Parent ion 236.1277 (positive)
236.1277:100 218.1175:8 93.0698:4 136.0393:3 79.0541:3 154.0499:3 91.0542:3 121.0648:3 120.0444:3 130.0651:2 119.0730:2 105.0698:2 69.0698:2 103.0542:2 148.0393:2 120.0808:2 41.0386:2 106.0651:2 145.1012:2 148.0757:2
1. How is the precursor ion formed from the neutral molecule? [M+H]+
2. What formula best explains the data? C13H17NO3
3. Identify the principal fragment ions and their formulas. 218.1175 C13H16NO2+, 154.0499 C7H8NO3+, 136.0393 C7H6NO2+
4. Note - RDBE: 6
5. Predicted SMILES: CC(C)C1CCc2[nH]c(=O)c(C(=O)O)cc2C1
6. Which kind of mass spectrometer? Orbitrap ID-X
7. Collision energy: stepped or merged NCE 20/60
